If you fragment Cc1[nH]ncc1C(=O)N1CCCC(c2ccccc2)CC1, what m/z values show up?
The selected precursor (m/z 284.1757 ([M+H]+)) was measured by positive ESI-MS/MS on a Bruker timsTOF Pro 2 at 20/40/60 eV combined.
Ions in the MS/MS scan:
284.176 100 "C17H22N3O+"
109.040 67 "C5H5N2O+"
176.144 19 "C12H18N+"
91.055 12 "C7H7+"
117.071 5 "C9H9+"
105.070 3 "C8H9+"
131.086 3 "C10H11+"
115.055 2 "C9H7+"
82.029 2 "C4H4NO+"
202.124 2 "C13H16NO+"
